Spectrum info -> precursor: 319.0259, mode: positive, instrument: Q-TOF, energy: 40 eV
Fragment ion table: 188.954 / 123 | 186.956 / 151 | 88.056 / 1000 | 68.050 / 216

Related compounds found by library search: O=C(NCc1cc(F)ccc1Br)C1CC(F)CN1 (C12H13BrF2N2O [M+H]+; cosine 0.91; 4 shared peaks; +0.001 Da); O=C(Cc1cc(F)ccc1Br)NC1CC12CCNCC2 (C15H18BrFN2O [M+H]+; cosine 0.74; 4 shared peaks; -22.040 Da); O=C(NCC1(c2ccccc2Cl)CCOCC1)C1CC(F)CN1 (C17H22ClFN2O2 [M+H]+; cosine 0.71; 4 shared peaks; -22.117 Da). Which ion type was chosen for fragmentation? [M+H]+. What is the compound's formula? C12H13BrF2N2O. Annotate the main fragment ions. 186.956 C7H5BrF+, 88.056 C4H7FN+, 68.050 C4H6N+. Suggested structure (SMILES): O=C(NCc1cc(Br)ccc1F)C1CC(F)CN1. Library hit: (2R,4S)-N-[(5-bromo-2-fluorophenyl)methyl]-4-fluoropyrrolidine-2-carboxamide.
